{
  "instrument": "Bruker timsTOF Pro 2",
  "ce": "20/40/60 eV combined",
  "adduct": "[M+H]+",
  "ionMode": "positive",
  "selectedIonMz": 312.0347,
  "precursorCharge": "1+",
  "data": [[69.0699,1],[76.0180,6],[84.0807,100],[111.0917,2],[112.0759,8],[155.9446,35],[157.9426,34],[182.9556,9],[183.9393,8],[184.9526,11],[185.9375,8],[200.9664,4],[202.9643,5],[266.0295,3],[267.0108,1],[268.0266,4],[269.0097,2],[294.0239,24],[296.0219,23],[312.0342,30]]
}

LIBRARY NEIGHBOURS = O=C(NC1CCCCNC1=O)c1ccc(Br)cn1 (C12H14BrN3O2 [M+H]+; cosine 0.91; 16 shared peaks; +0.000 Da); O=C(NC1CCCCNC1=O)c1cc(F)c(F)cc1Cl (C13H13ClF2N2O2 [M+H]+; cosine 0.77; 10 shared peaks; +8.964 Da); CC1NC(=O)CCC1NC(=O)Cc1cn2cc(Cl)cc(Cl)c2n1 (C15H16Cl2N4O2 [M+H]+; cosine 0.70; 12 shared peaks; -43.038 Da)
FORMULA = C12H14BrN3O2
PRECURSOR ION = C12H15BrN3O2+
FRAGMENTS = 294.0239 C12H13BrN3O+; 182.9556 C6H4BrN2+; 155.9446 C5H3BrN+; 112.0759 C6H10NO+; 84.0807 C5H10N+
GROUPS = amide; lactam; pyridine; aryl bromide
SMILES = O=C(NC1CCCCNC1=O)c1ncccc1Br
NAME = 3-bromo-N-(2-oxoazepan-3-yl)pyridine-2-carboxamide
